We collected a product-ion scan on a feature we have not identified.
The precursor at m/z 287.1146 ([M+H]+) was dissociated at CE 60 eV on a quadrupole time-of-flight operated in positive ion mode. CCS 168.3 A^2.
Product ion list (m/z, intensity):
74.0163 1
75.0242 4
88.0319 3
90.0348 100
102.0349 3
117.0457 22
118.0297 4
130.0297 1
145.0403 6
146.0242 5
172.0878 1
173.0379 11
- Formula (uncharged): C14H14N4O3
- Please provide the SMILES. O=C1CCN(C(=O)c2ccc(-c3ncon3)cc2)CCN1
